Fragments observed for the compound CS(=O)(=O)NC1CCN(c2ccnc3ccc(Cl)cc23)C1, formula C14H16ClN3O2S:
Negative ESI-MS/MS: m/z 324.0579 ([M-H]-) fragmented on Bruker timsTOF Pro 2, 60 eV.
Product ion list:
{201.0217, 16}(C11H6ClN2-) {189.0240, 3}(C10H6ClN2-) {177.0201, 3} {165.0460, 7}(C11H5N2-) {153.0469, 13} {134.0284, 8}(C4H8NO2S-) {119.0053, 4}(C3H5NO2S-) {93.9979, 100}(CH4NO2S-) {78.9860, 81}(CH3O2S-) {78.9732, 80}(HNO2S-) {63.9623, 46}(O2S-)
